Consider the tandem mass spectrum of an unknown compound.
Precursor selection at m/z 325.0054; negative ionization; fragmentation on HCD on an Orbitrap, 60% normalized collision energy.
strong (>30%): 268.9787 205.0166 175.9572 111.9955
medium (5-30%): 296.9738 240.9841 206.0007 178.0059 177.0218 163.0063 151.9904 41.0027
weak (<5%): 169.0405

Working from [M-H]-: M = 325.0054 + 1.0073 = 326.0127 Da.
Taking C13H11ClN2O4S from the 58 candidates at 5 ppm (-0.4 ppm error, RDBE 9).
Fragment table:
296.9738 C11H6ClN2O4S-, loss of ethylene (C2H4)
268.9787 C10H6ClN2O3S-, loss of C3H4O
175.9572 C5H3ClNO2S-, loss of C8H7NO2
111.9955 C5H3ClN-, loss of C8H7NO4S
41.0027 C2HO-, loss of C11H9ClN2O3S
Fragments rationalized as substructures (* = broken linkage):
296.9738 *Oc1ccc(NS(=O)(=O)c2ccc(Cl)nc2)cc1O*
175.9572 *S(=O)(=O)c1ccc(Cl)nc1
111.9955 *c1ccc(Cl)nc1
Best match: O=S(=O)(Nc1ccc2c(c1)OCCO2)c1ccc(Cl)nc1 [C13H11ClN2O4S]
